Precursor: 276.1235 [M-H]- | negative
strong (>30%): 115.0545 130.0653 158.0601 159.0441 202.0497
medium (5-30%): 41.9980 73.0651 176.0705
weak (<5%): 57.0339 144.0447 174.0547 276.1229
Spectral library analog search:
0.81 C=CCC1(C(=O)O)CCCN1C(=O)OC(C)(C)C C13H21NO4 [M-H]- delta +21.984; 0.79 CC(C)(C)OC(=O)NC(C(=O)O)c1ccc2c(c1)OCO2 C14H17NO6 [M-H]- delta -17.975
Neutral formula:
C15H19NO4
Fragment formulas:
202.0497 C11H8NO3-; 176.0705 C10H10NO2-; 159.0441 C10H7O2-; 158.0601 C10H8NO-; 130.0653 C9H8N-; 115.0545 C9H7-; 73.0651 C4H9O-; 41.9980 CNO-
What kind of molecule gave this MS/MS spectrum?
Tetrahydroisoquinolines
Enter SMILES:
C(=O)(OC(C)(C)C)N1Cc2ccccc2CC1C(=O)O
Which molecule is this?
Boc-D-Tic-OH
Instrument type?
Orbitrap ID-X
Collision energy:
30% (normalized)
